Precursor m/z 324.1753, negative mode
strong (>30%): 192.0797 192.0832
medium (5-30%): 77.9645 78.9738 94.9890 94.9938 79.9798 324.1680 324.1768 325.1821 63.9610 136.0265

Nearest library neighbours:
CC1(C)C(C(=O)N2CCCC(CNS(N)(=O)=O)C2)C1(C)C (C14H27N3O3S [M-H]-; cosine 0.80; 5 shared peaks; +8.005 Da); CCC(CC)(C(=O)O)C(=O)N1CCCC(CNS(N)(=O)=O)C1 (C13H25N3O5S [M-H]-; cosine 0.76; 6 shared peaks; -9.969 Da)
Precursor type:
[M-H]-
What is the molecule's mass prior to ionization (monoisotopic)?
325.1824
Molecular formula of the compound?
C16H27N3O2S
The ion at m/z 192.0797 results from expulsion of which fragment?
C10H12
Predicted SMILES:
Cc1cc(C)c(CN2CCCC(CNS(N)(=O)=O)C2)c(C)c1
Instrument:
Bruker timsTOF Pro 2
Collision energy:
40 eV
Collision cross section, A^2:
187.5
